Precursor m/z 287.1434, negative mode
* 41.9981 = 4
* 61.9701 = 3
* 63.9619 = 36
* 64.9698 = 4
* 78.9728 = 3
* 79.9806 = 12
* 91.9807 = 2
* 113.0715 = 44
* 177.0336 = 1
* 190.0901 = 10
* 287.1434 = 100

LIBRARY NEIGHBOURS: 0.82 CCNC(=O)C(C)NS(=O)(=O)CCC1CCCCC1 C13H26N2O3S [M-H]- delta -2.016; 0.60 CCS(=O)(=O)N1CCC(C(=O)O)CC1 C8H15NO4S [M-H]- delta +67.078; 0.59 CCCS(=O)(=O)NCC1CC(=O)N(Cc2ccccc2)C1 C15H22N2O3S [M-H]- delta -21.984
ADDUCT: [M-H]-
FORMULA: C13H24N2O3S
PRECURSOR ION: C13H23N2O3S-
SMILES: O=C1CC(CNS(=O)(=O)CCC2CCCCC2)CN1
INSTRUMENT: Orbitrap ID-X
COLLISION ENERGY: merged NCE 20/45/60
